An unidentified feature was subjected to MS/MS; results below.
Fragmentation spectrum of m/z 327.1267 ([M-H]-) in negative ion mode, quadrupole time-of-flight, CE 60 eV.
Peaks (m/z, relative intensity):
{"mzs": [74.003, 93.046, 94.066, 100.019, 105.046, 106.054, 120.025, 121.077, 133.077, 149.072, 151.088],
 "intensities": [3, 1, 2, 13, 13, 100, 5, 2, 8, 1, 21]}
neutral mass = 328.1336
precursor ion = C17H16FN4O2-
fragments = 151.088 C8H11N2O-, 133.077 C8H9N2-, 106.054 C6H6N2-, 105.046 C6H5N2-, 100.019 C7H2N-
formula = C17H17FN4O2
rdbe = 11
groups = amide, nitrile, benzene ring, pyrazole, aryl fluoride
smiles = N#Cc1cc(C(=O)NCC2CCCOC2c2cn[nH]c2)ccc1F
